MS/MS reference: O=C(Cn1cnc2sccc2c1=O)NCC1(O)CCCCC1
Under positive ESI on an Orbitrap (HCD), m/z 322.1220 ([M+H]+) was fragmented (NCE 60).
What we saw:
193.007 72 C8H5N2O2S+
183.022 528
165.012 673 C7H5N2OS+
153.012 194 C6H5N2OS+
135.985 24 C6H2NOS+
135.001 999 C6H3N2S+
95.085 227 C7H11+
93.070 47 C7H9+
67.054 174 C5H7+
55.054 53 C4H7+
